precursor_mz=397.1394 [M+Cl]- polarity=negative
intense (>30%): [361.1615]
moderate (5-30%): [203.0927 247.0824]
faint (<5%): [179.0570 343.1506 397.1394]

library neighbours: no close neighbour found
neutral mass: 362.1703
formula: C16H22N6O4
neutral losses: ClH (hydrogen chloride) to 361.1615
class: Carboxylic acids and derivatives / Amino acids, peptides, and analogues
np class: Amino acids and Peptides; Small peptides
groups: amide, lactam, pyrrolidine, imidazole
smiles: NC(=O)C1CCCN1C(=O)C(Cc1cnc[nH]1)NC(=O)C1CCC(=O)N1
name: protirelin
reported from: Homo sapiens
instrument: Orbitrap ID-X
collision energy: NCE 20%
